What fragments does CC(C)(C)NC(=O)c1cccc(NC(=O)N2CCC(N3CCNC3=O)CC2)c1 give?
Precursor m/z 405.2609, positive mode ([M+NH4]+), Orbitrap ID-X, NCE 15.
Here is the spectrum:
30-100%: 388.2337, 196.1080
5-30%: 332.1714, 170.1288
